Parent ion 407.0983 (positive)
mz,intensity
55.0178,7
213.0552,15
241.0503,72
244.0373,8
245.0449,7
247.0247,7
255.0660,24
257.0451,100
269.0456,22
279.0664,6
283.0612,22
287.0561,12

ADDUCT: [M+H]+
NEUTRAL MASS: 406.0900
CANDIDATE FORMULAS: C12H18N6O8S (+0.8 ppm), C19H18O10 (+2.5 ppm), C21H24ClO2PS (-3.2 ppm), C11H22N2O12S (+4.1 ppm); 110 CHNOPSFCl formulas within 5 ppm
FORMULA: C19H18O10
CLASS: 1-benzopyrans
NP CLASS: Shikimates and Phenylpropanoids / Xanthones
GROUPS: phenol, alcohol, benzene ring
SMILES: O=c1c2cc(O)ccc2oc2c(C3OC(CO)C(O)C(O)C3O)c(O)cc(O)c12
NAME: Lancerin
REPORTED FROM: Polygala tenuifolia, Polygala caudata, Tripterospermum lanceolatum, Polygala sibirica
INSTRUMENT: Orbitrap ID-X
COLLISION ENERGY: NCE 60
